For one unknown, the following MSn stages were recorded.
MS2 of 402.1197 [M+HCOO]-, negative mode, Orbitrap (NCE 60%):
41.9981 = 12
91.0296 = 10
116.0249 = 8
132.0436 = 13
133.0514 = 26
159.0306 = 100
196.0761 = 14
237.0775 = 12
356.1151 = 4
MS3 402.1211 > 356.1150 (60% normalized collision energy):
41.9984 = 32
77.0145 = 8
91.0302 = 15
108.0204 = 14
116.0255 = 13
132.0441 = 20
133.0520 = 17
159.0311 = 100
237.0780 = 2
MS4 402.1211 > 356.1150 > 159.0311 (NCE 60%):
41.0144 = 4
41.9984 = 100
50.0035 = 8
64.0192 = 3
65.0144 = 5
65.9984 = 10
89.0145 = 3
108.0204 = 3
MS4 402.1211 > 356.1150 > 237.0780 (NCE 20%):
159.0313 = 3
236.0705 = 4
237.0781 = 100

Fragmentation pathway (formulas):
C21H16N5O4- -(CH2O2)-> C20H14N5O2- -(C13H11NO)-> C7H3N4O-
C21H16N5O4- -(CH2O2)-> C20H14N5O2- -(C7H5NO)-> C13H9N4O-
Question: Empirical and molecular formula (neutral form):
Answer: C20H15N5O2
Question: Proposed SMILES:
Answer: c1ccc(C(=O)Nc2ccc3nncn3c2)cc1C(=O)Nc1ccccc1
